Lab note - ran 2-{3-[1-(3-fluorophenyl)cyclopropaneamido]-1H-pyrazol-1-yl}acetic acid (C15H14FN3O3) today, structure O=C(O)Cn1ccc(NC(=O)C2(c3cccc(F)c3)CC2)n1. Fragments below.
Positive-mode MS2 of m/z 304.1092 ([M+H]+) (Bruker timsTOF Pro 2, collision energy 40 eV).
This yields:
96.056	99	C4H6N3+
109.046	110	C7H6F+
115.054	327	C9H7+
122.036	102
122.072	42	C6H8N3+
133.045	134	C9H6F+
135.061	999	C9H8F+
152.046	44
Collision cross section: 172.3
